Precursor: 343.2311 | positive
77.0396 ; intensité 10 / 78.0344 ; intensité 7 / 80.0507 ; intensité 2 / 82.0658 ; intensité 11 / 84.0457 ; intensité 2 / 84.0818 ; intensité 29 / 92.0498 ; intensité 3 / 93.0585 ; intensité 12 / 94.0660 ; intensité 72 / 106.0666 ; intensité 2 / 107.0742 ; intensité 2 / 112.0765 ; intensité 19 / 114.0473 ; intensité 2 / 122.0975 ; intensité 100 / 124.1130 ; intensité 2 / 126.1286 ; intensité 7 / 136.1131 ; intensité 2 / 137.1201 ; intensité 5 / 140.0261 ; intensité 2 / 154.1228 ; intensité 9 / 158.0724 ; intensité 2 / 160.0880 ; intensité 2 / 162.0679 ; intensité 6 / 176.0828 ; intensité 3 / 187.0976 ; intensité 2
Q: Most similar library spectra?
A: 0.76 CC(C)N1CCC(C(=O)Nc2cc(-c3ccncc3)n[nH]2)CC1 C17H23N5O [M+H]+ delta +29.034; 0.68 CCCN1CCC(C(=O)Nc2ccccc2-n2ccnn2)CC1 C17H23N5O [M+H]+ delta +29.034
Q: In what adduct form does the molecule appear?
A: [M+H]+
Q: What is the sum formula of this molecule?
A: C17H28F2N4O
Q: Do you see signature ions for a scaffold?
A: 84.0818 = tetrahydropyridinium (piperidine type)
Q: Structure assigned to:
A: N-[3-(difluoromethyl)-1-(2-methylpropyl)-1H-pyrazol-4-yl]-1-(propan-2-yl)piperidine-4-carboxamide
Q: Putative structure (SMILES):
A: CC(C)Cn1cc(NC(=O)C2CCN(C(C)C)CC2)c(C(F)F)n1
Q: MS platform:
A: Bruker timsTOF Pro 2
Q: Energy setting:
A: 60 eV
Q: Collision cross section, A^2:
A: 186.6
